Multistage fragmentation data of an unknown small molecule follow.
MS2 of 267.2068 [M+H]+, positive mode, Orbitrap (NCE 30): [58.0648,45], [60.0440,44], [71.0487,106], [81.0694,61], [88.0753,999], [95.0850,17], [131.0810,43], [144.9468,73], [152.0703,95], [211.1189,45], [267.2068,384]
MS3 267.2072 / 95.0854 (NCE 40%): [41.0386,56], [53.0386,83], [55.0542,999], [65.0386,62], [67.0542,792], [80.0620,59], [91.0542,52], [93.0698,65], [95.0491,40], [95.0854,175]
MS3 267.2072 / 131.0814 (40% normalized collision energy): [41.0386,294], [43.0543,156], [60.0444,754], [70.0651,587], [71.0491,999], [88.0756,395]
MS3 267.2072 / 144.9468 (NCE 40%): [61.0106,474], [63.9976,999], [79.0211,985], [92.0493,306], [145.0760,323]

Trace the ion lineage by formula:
C15H27N2O2+, minus C8H16N2O2 gives C7H11+
C15H27N2O2+, minus C10H16 gives C5H11N2O2+
1. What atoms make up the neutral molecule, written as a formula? C15H26N2O2
2. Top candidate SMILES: O=C(NC1CCOC1)NC1CCC2CCCCC2C1
